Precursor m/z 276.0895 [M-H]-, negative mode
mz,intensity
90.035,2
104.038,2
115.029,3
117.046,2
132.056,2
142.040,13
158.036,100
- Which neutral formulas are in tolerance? C9H16ClF4N3 (-0.4 ppm), C15H11N5O (+1.5 ppm), C12H12FN5O2 (-2.6 ppm), C14H16ClN3O (-5.1 ppm), C9H16ClN5O3 (+9.4 ppm); 23 CHNOPSFCl formulas within 10 ppm
- what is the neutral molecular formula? C15H11N5O
- What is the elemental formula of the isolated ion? C15H10N5O-
- Fragment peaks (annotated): 158.036 C8H4N3O-; 142.040 C8H4N3-; 115.029 C7H3N2-
- Proposed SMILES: O=C(Nc1nc2ccccc2[nH]1)c1cc2cccn2cn1
- MS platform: Bruker timsTOF Pro 2
- CE: 60 eV
- Collision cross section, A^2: 167.2
